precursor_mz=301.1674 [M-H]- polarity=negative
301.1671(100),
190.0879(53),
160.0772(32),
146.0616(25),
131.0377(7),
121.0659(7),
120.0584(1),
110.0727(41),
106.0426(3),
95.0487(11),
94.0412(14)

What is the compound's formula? C16H22N4O2. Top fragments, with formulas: 190.0879 C11H12NO2-; 160.0772 C10H10NO-; 146.0616 C9H8NO-; 110.0727 C5H8N3-; 94.0412 C4H4N3-. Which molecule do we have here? 3-ethyl-4-hydroxy-N-{2-[3-(propan-2-yl)-4H-1,2,4-triazol-4-yl]ethyl}benzamide. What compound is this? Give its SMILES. CCc1cc(C(=O)NCCn2cnnc2C(C)C)ccc1O. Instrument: Bruker timsTOF Pro 2. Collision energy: 20/40/60 eV combined. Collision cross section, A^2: 182.7.
